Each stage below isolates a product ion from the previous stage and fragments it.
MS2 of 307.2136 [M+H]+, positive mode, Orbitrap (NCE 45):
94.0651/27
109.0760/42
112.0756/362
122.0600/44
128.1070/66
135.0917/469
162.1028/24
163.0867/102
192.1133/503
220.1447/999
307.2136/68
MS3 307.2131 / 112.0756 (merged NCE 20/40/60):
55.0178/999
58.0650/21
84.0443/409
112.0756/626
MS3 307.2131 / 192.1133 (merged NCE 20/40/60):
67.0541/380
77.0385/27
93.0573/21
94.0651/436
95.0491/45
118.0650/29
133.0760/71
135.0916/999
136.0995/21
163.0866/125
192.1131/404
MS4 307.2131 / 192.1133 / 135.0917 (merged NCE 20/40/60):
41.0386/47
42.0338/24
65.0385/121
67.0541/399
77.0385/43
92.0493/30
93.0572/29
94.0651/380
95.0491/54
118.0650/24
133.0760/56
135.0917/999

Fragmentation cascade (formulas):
C16H27N4O2+, minus C10H17N3O gives C6H10NO+
C16H27N4O2+, minus C6H13NO gives C10H14N3O+, minus C2H3NO gives C8H11N2+
{"formula": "C16H26N4O2", "smiles": "Cc1nc2c([nH]1)CC(C(=O)NCCCN1CCOCC1)CC2"}
